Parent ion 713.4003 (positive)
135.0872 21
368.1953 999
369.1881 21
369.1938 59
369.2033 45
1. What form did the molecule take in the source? [2M+Na]+
2. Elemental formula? C19H27N3O3
3. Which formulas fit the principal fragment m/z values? 368.1953 C19H27N3NaO3+
4. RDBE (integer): 8
5. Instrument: Bruker timsTOF Pro 2
6. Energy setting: 60 eV
7. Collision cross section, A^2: 266.8
